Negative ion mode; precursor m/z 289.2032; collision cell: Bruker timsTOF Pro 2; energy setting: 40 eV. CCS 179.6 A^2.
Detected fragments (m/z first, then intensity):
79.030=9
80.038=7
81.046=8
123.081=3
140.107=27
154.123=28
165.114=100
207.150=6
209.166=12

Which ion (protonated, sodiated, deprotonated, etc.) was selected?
[M-H]-
Anyone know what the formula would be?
C16H26N4O
What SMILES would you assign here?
O=C(CCC1CCCC1)N1CCN(Cc2c[nH]cn2)CC1
Compound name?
3-cyclopentyl-1-{4-[(1H-imidazol-4-yl)methyl]piperazin-1-yl}propan-1-one
